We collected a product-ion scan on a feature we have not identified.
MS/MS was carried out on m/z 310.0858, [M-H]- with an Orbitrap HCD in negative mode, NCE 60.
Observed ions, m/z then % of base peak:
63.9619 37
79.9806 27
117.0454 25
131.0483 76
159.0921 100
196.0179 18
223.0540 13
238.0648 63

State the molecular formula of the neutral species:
C13H17N3O4S
Which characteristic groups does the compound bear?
carboxylic acid; sulfonamide; benzene ring; pyrazole
2D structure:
CC(NS(=O)(=O)c1ccc2c(cnn2C(C)C)c1)C(=O)O
